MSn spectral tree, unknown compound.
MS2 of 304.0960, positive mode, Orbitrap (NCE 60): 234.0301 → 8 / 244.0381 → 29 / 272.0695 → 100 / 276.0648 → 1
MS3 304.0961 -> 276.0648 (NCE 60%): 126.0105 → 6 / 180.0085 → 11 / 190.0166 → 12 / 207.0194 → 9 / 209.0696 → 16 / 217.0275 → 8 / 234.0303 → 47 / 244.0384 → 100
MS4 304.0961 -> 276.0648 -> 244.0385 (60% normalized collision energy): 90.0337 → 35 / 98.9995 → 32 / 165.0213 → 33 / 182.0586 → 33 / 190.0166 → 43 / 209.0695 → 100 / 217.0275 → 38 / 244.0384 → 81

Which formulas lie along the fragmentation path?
C14H15ClN5O+ -(C2H4)-> C12H11ClN5O+ -(CH4O)-> C11H7ClN5+
1. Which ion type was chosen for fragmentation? [M+H]+
2. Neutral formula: C14H14ClN5O
3. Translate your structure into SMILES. CCn1cnc2c(Nc3cc(Cl)ccc3OC)ncnc21
